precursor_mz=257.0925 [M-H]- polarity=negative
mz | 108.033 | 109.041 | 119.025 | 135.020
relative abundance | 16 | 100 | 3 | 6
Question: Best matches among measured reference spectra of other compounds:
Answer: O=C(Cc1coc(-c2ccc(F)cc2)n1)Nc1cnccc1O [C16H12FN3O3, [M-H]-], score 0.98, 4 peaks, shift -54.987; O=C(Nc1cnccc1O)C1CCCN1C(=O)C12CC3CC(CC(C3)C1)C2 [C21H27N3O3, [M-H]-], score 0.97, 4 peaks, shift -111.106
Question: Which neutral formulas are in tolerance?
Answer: C8H15N6O2P (+1.4 ppm), C14H14N2O3 (-2.6 ppm), C7H19FN4OS2 (+5.2 ppm), C9H17F3N2OS (-6.2 ppm), C13H19ClO3 (-9.7 ppm); 24 CHNOPSFCl formulas within 10 ppm
Question: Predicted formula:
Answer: C14H14N2O3
Question: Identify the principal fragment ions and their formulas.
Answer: 135.020 C6H3N2O2-; 109.041 C5H5N2O-; 108.033 C5H4N2O-
Question: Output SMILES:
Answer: C(OC)(C(=O)Nc1cnccc1O)c1ccccc1
Question: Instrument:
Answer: Bruker timsTOF Pro 2
Question: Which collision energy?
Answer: 40 eV
Question: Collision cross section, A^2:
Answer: 161.8
